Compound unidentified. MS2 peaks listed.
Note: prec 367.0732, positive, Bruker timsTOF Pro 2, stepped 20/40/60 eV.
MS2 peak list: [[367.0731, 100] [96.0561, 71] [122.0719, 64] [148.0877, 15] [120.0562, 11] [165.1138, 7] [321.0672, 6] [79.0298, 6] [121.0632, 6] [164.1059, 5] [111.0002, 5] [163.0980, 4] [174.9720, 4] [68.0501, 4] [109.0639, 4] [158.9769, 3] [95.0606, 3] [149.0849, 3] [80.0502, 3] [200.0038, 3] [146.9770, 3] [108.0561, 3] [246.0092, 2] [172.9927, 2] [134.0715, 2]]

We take [M+H]+, so the intact neutral weighs 367.0732 - 1.0073 = 366.0659 Da.
The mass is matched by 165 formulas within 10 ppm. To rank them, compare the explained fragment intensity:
C12H11FN8O3S +0.1 ppm, 100%
C13H17Cl2FN4O3 -0.7 ppm, 100%
C11H13ClF2N6O4 +1.2 ppm, 100%
C16H16Cl2N4O2 +2.4 ppm, 100%
Tie-break: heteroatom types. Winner C16H16Cl2N4O2 (+2.4 ppm, RDBE 10); runner-up C12H11FN8O3S needs more element kinds.
Fragment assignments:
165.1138 C8H13N4+, loss of C8H4Cl2O2
148.0877 C8H10N3+, loss of C8H7Cl2NO2
122.0719 C6H8N3+, loss of C10H9Cl2NO2
120.0562 C6H6N3+, loss of C10H11Cl2NO2
96.0561 C4H6N3+, loss of C12H11Cl2NO2
Annotated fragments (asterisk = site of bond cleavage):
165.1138 *N1CCN(c2ncccn2)CC1
148.0877 *CCN(CC*)c1ncccn1
96.0561 *N(*)c1ncccn1
Answer: C16H16Cl2N4O2, O=C(O)C(c1cccc(Cl)c1Cl)N1CCN(c2ncccn2)CC1
